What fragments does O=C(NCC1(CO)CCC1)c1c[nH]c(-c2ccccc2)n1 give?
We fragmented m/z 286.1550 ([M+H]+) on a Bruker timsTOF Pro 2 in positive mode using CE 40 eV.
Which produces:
strong (>30%): 171.056 [C10H7N2O+]
medium (5-30%): 116.050 143.061 [C9H7N2+]
weak (<5%): 81.070 [C6H9+] 189.066 [C10H9N2O2+]
Collision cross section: 174.9
